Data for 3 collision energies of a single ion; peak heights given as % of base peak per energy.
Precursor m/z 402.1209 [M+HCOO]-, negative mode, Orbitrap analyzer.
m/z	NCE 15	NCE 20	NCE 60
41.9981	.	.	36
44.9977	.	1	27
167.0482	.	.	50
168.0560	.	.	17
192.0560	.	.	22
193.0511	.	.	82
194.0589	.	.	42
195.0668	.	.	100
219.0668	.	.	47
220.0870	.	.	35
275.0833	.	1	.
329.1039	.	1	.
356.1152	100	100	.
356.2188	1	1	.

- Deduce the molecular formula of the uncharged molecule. C20H15N5O2
- Report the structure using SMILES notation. c12cnn(Cc3ccco3)c1nc(-c1cccnc1)cc2C(=O)NCC#C
